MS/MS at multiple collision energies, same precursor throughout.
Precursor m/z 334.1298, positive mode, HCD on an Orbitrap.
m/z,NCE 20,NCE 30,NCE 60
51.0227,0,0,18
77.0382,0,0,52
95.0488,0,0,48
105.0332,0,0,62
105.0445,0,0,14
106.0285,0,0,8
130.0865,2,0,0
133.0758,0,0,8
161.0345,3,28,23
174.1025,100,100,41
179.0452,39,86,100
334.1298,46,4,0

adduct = [M+H]+
fragments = 174.1025 C10H12N3+; 161.0345 C8H5N2O2+; 105.0445 C6H5N2+; 105.0332 C7H5O+; 77.0382 C6H5+; 51.0227 C4H3+
formula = C18H15N5O2
smiles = Cc1ccn(-c2cccc(NC(=O)c3cc(-c4ccoc4)n[nH]3)c2)n1
